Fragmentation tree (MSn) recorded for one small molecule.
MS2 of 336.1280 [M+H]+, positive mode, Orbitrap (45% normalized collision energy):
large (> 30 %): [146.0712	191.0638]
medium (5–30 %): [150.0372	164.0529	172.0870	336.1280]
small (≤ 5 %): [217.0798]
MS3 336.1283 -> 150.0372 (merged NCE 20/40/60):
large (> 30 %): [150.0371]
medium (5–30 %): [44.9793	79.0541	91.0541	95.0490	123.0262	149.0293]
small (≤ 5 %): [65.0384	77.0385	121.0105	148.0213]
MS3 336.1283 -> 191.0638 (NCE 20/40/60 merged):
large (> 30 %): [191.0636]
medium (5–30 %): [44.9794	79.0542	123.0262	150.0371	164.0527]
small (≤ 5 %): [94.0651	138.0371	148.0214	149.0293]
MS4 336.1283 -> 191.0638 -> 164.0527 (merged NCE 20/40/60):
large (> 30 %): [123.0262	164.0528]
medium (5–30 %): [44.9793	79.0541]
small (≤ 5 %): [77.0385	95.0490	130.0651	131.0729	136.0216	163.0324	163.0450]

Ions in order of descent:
C18H18N5S+ -(C10H10N4)-> C8H8NS+
C18H18N5S+ -(C8H7N3)-> C10H11N2S+ -(CHN)-> C9H10NS+
What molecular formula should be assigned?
C18H17N5S
SMILES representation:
Cc1cccc2sc(N3CCN(c4ncccc4C#N)CC3)nc12
Structure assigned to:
2-[4-(4-methyl-1,3-benzothiazol-2-yl)piperazin-1-yl]pyridine-3-carbonitrile
